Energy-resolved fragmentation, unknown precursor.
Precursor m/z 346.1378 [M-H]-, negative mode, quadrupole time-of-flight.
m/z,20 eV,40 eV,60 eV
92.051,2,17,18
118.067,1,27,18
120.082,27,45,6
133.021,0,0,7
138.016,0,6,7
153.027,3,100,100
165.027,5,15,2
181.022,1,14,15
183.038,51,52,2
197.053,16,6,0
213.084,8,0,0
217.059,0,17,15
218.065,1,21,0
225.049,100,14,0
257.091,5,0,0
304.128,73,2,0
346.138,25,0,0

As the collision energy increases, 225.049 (C10H7F2N2O2-) gives way to 153.027 (C7H3F2N2-) as the dominant ion.
Fragments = 304.128 C16H16F2N3O-, 225.049 C10H7F2N2O2-, 197.053 C9H7F2N2O-, 183.038 C8H5F2N2O-, 181.022 C8H3F2N2O-, 165.027 C8H3F2N2-, 153.027 C7H3F2N2-, 120.082 C8H10N-
Formula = C18H19F2N3O2
Smiles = CCN(C(=O)CNc1cc(F)c(F)cc1NC(C)=O)c1ccccc1
